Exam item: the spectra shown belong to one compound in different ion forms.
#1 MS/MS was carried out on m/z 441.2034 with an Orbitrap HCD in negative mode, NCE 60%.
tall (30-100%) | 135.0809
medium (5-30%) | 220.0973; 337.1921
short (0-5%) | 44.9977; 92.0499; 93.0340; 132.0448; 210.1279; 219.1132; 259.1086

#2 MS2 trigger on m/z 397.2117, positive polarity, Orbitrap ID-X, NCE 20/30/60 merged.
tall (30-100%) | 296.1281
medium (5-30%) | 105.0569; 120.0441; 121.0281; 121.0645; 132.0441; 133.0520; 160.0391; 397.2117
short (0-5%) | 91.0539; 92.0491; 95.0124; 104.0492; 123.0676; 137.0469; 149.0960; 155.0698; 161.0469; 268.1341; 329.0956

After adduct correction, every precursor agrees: 396.2052 from 441.2034 as [M+HCOO]-, 396.2044 from 397.2117 as [M+H]+.
formula	C23H28N2O4
fragments	from the [M+H]+ precursor, 296.1281 C18H18NO3+, 160.0391 C9H6NO2+, 132.0441 C8H6NO+, 120.0441 C7H6NO+, 105.0569 C7H7N+
smiles	c1(C(=O)NCC2CCCO2)ccc(NC(=O)COc2ccccc2C(C)C)cc1
name	4-{[(2-isopropylphenoxy)acetyl]amino}-N-(tetrahydro-2-furanylmethyl)benzamide
